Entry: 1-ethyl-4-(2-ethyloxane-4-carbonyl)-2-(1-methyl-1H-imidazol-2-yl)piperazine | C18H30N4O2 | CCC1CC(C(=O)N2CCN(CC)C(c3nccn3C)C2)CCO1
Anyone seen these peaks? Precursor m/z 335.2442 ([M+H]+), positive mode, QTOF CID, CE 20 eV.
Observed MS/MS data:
mz: [83.0606, 113.1083, 253.1915, 335.2445]
ab: [78, 5, 100, 100]
label: ["C4H7N2+", "C6H13N2+", "C14H25N2O2+", "C18H31N4O2+"]
Ion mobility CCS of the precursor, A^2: 180.9
